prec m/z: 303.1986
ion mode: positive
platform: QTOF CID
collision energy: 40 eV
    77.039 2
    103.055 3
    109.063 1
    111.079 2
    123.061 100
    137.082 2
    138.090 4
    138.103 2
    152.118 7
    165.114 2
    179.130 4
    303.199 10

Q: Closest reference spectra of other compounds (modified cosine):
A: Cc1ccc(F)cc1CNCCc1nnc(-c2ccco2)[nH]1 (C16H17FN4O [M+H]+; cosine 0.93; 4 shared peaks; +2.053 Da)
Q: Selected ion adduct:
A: [M+H]+
Q: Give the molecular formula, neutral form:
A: C17H23FN4
Q: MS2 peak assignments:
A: 179.130 C9H15N4+; 152.118 C8H14N3+; 138.090 C6H10N4+; 123.061 C8H8F+; 103.055 C8H7+
Q: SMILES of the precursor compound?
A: c1c(CN2CCn3c(CC(C)C)nnc3C2)ccc(F)c1C
